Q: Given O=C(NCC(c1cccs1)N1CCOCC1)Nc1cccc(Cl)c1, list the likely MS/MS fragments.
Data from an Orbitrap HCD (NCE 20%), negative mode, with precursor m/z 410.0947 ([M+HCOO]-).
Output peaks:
{"peaks": [[364.088, 100], [169.016, 51], [126.011, 62], [44.998, 7], [41.998, 27]]}
